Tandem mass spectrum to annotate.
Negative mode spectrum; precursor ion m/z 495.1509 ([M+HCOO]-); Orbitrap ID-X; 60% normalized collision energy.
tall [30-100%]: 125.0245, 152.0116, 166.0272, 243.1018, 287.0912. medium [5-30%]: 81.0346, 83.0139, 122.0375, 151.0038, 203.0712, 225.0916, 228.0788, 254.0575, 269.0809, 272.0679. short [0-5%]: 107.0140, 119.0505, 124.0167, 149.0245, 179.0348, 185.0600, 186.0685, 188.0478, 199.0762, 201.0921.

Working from [M+HCOO]-: M = 495.1509 - 44.9982 = 450.1527 Da.
The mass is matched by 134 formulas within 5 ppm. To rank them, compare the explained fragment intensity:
C22H26O10 +0.2 ppm, 100%
C17H23N8O5P -0.5 ppm, 100%
C16H19FN10O5 +0.7 ppm, 100%
C18H23ClN8O4 -0.8 ppm, 100%
Tie-break: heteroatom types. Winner C22H26O10 (+0.2 ppm, RDBE 10); runner-up C17H23N8O5P needs more element kinds.
Assigned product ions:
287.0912 C16H15O5-, loss of C7H12O7
269.0809 C16H13O4-, loss of C7H14O8
254.0575 C15H10O4-, loss of C8H17O8
243.1018 C15H15O3-, loss of C8H12O9
203.0712 C12H11O3-, loss of C11H16O9
166.0272 C8H6O4-, loss of C15H21O8
125.0245 C6H5O3-, loss of C17H22O9
Structural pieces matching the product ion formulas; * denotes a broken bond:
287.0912 *Oc1cc(OC)cc(O)c1C(=O)CCc1ccc(O)cc1
269.0809 *c1cc(OC)cc(O)c1C(=O)CCc1ccc(O)cc1
243.1018 *c1cc(*)c(C(=O)CCc2ccc(O)cc2)c(O)c1
166.0272 *Oc1cc(OC)cc(O)c1C(*)=O
What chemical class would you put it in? Flavonoids / Flavonoid glycosides
Final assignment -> Asebotin, C22H26O10, COc1cc(O)c(C(=O)CCc2ccc(O)cc2)c(OC2OC(CO)C(O)C(O)C2O)c1
Can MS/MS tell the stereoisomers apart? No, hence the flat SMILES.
